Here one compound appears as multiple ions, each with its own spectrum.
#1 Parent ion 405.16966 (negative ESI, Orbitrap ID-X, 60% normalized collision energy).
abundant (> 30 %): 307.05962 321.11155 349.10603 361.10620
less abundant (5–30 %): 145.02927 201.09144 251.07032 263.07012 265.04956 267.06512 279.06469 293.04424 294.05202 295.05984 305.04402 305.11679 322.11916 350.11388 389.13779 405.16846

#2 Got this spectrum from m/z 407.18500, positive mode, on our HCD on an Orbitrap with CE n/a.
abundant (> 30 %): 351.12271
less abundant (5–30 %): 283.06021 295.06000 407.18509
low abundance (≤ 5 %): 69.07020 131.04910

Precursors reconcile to 406.1769 from 405.16966 as [M-H]-, 406.1777 from 407.18500 as [M+H]+.
Anyone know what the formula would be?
C25H26O5
Fragment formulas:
from the [M+H]+ precursor, 351.12271 C21H19O5+; 295.06000 C17H11O5+; 283.06021 C16H11O5+
Structural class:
Isoflavonoids / Isoflav-2-enes
Write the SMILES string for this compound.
CC(C)=CCc1cc(-c2coc3c(CC=C(C)C)c(O)cc(O)c3c2=O)ccc1O
What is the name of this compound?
isolupalbigenin
From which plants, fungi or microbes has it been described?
Lupinus luteus, Ulex parviflorus, Ulex airensis and 2 more
